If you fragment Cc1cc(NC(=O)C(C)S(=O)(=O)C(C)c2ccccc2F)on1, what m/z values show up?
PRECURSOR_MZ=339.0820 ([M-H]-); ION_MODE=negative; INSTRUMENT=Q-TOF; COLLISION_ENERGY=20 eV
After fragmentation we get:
339.083 100
195.048 68
152.059 59
143.051 15
177.038 13
187.023 4
97.041 3
131.050 3
131.053 3
137.035 3
227.081 2
CCS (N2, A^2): 176.4
